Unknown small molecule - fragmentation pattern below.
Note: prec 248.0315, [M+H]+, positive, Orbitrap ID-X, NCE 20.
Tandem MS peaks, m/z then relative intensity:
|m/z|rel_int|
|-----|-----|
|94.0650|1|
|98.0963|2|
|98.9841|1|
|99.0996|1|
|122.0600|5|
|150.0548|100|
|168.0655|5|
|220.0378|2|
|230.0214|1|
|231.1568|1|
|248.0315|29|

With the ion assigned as [M+H]+, the free molecule has mass 248.0315 - 1.0073 = 247.0242.
Accurate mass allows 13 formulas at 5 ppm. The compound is C8H10NO6P (-1.4 ppm, 5 rings plus double bonds).
Interpreting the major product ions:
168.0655 C8H10NO3+, loss of metaphosphoric acid (HO3P)
150.0548 C8H8NO2+, loss of phosphoric acid (H3O4P)
122.0600 C7H8NO+, loss of CH3O5P
The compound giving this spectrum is pyridoxal phosphate, C8H10NO6P, SMILES O=Cc1c(COP(=O)(O)O)cnc(C)c1O.
Which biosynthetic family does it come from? Alkaloids; Nicotinic acid alkaloids
